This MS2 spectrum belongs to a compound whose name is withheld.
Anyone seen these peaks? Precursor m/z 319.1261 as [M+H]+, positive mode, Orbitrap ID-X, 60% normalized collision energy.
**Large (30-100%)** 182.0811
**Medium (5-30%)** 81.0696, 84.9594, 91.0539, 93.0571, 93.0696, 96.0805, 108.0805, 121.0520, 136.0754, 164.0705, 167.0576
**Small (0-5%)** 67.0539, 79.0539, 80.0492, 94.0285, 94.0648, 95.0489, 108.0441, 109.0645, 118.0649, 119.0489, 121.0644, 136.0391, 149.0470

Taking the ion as [M+H]+, the neutral mass is 319.1261 - 1.0073 = 318.1188 Da.
Formula: C14H17F3N2O3, -1.0 ppm, RDBE 6 (one of 29 candidates at 5 ppm).
Proposed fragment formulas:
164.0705 C9H10NO2+, loss of C5H8F3NO
149.0470 C8H7NO2+, loss of C6H11F3NO
136.0754 C8H10NO+, loss of C6H8F3NO2
121.0644 C8H9O+, loss of C6H9F3N2O2
121.0520 C7H7NO+, loss of C7H11F3NO2
108.0805 C7H10N+, loss of C7H8F3NO3
96.0805 C6H10N+, loss of C8H8F3NO3
94.0285 C5H4NO+, loss of C9H14F3NO2
93.0571 C6H7N+, loss of C8H11F3NO3
The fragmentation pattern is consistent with CC(C)c1ccc(C(=O)N2CCOC(C(F)(F)F)C2)c(=O)[nH]1, formula C14H17F3N2O3.
